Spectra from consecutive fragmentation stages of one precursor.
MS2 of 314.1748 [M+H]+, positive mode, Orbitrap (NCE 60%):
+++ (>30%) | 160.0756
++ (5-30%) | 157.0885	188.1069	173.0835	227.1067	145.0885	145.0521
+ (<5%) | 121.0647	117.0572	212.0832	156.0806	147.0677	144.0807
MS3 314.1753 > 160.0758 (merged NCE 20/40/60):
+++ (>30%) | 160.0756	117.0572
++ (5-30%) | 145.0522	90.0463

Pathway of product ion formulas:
C19H24NO3+ -(C9H14O2)-> C10H10NO+
1. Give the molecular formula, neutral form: C19H23NO3
2. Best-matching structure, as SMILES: COc1ccc(C(O)(c2ccc(OC)cc2)C2CCCN2)cc1
